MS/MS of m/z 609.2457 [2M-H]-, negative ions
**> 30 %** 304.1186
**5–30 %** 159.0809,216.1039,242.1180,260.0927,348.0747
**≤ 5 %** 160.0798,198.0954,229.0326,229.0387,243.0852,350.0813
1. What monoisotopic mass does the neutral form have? 305.1263
2. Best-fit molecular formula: C16H19NO5
3. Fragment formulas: 304.1186 C16H18NO5-; 260.0927 C14H14NO4-; 159.0809 C11H11O-
4. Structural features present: carboxylic acid; amide; alcohol; benzene ring; furan
5. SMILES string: Cc1ccc(C)c2c(C)c(C(=O)NC(C(=O)O)C(C)O)oc12
6. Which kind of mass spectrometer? Bruker timsTOF Pro 2
7. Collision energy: stepped 20/40/60 eV
8. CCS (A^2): 233.5
